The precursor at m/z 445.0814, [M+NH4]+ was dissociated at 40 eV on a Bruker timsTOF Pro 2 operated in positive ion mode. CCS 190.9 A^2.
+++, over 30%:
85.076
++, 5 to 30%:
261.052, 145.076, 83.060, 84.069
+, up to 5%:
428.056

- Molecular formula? C17H15F2N3O4S2
- Losses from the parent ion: H3N (ammonia from the adduct) to 428.056
- Translate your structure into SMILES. N#Cc1ccccc1S(=O)(=O)N1CCN(S(=O)(=O)c2cc(F)ccc2F)CC1
